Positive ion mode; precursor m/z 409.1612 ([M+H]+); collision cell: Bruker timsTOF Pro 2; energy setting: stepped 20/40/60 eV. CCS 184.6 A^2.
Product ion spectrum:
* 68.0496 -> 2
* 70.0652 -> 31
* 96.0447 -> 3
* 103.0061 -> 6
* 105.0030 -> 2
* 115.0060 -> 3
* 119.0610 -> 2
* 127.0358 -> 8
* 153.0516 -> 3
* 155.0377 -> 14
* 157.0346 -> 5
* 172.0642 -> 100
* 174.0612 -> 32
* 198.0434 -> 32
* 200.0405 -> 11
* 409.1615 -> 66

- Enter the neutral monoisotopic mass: 408.1528
- What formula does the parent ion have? C20H24ClF2N4O+
- Determine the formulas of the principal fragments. 198.0434 C8H9ClN3O+; 127.0358 C7H5F2+; 70.0652 C4H8N+
- Assignment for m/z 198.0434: C8H9ClN3O+
- Loss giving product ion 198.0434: C12H15F2N
- Do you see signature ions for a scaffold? 70.0652 = pyrrolinium (proline/pyrrolidine immonium)
- Formula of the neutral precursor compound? C20H23ClF2N4O
- Number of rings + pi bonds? 10
- Can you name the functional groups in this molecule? urea, benzene ring, pyrrolidine, pyrazole, aryl fluoride, aryl chloride
- Can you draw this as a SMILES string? O=C(NCC1(c2cccc(F)c2F)CCCC1)N1CCC(n2cc(Cl)cn2)C1
